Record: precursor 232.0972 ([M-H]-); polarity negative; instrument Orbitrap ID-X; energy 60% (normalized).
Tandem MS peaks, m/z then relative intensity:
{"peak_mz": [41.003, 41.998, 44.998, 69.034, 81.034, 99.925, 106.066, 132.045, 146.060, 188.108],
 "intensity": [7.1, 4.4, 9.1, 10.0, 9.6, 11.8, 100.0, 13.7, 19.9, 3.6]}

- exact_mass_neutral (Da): 233.1052
- Which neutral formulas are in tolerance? C7H16N5O2P (+1.4 ppm), C11H17F2NS (-2.1 ppm), C13H15NO3 (-3.1 ppm), C6H12FN7O2 (+3.5 ppm); 6 CHNOPSFCl formulas within 5 ppm
- Assigned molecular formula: C13H15NO3
- Product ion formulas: 146.060 C9H8NO-, 132.045 C8H6NO-, 106.066 C7H8N-, 81.034 C5H5O-, 69.034 C4H5O-, 44.998 CHO2-, 41.998 CNO-, 41.003 C2HO-
- Anyone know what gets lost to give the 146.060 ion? C4H6O2
- Which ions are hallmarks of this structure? 41.998 = cyanate
- Give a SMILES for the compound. Cc1ccccc1N1CC(C(=O)O)CCC1=O
